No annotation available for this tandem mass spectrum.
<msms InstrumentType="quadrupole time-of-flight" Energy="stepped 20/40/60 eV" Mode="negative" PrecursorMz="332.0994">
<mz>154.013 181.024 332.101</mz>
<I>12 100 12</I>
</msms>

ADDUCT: [M-H]-
NEUTRAL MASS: 333.1060
PRECURSOR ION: C15H15FN5OS-
FRAGMENTS: 181.024 C8H6FN2S-; 154.013 C7H5FNS-
FORMULA: C15H16FN5OS
SMILES: Cc1cc2sc(NC(=O)NCCc3ccn(C)n3)nc2cc1F
